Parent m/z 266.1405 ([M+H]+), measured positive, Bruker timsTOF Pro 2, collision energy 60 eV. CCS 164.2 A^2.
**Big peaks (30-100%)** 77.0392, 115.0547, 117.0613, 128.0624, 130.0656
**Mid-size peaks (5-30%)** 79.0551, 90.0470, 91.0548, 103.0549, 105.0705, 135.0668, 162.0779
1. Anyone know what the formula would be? C15H15N5
2. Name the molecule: 2-{3-methyl-[1,2,4]triazolo[4,3-b]pyridazin-6-yl}-1,2,3,4-tetrahydroisoquinoline
3. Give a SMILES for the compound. Cc1nnc2ccc(N3CCc4ccccc4C3)nn12
